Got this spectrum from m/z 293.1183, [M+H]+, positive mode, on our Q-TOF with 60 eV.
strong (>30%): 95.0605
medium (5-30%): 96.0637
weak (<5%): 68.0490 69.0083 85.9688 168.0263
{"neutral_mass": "292.1106", "candidate_formulas": "C12H22ClN2O2P (+1.0 ppm), C12H16N6OS (+1.3 ppm), C9H14F2N6O3 (+5.1 ppm), C14H14F2N4O (-8.7 ppm); 35 CHNOPSFCl formulas within 10 ppm", "formula": "C12H16N6OS", "precursor_ion": "C12H17N6OS+", "groups": "urea; pyrazole", "smiles": "CN(Cc1cnn(C)c1)C(=O)Nc1nnc(C2CC2)s1", "name": "1-(5-cyclopropyl-1,3,4-thiadiazol-2-yl)-3-methyl-3-[(1-methyl-1H-pyrazol-4-yl)methyl]urea"}
